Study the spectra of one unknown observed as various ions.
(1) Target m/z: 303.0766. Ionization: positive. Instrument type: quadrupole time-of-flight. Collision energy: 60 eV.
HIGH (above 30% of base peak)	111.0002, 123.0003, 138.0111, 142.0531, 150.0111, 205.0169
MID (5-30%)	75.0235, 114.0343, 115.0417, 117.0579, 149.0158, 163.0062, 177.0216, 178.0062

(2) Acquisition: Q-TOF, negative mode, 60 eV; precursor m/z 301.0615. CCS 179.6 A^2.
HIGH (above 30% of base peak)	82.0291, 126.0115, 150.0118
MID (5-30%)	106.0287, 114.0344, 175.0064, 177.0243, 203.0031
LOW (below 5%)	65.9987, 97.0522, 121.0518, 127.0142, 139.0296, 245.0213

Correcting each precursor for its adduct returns 302.0693 from 303.0766 as [M+H]+; 302.0688 from 301.0615 as [M-H]-.
Determine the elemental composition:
C13H11ClN6O
Exercise: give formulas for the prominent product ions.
from the [M+H]+ precursor, 205.0169 C10H6ClN2O+; 177.0216 C9H6ClN2+; 142.0531 C9H6N2+; 111.0002 C6H4Cl+; 75.0235 C6H3+
Write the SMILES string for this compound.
N(C(=O)c1cnn(-c2ccc(Cl)cc2)c1)c1ncn(C)n1
